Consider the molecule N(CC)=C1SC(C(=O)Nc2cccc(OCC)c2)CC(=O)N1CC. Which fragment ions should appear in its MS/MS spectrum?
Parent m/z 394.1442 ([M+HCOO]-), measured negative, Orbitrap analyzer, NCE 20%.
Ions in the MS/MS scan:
131.0641(1.000)
250.0534(0.689) C12H12NO3S-
348.1378(0.119) C17H22N3O3S-
